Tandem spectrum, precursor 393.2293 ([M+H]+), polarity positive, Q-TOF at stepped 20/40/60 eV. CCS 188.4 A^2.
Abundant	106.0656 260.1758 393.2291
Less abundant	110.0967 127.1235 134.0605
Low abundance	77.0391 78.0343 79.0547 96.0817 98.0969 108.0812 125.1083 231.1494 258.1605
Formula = C23H28N4O2
Rdbe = 12
Groups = amide, pyridine, piperidine, pyrrolidine
Smiles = CC(C(=O)N1CC2CCCN(C(=O)C(C)c3cccnc3)C2C1)c1cccnc1
